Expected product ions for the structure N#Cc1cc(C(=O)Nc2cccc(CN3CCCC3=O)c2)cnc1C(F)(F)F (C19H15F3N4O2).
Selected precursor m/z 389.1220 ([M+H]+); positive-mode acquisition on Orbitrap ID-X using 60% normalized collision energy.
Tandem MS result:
(69.0334,9)[C4H5O+] (70.0650,29)[C4H8N+] (77.0385,10)[C6H5+]
(79.0541,83)[C6H7+] (95.0491,40) (98.0600,20)[C5H8NO+]
(107.0490,30) (132.0444,12)[C8H6NO+] (189.0271,31)[C7H4F3N2O+]
(192.0680,10) (199.0114,100)[C8H2F3N2O+] (208.0632,11)
(229.0572,9) (234.0662,12)[C14H8N3O+] (236.0620,12)
(241.0571,14) (256.0682,33)[C14H8F2N3+] (257.0522,8)[C14H7F2N2O+]
(284.0635,10)[C15H8F2N3O+] (304.0695,11)[C15H9F3N3O+]
